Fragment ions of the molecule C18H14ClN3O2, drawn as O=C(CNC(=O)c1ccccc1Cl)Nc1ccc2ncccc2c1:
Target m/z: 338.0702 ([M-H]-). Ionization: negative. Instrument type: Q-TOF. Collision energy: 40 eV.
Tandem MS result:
big peaks, above 30% of base peak: 143.062. mid-size peaks, 5-30%: 150.012,226.063. small peaks, below 5%: 81.993,194.000.
CCS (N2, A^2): 185.1
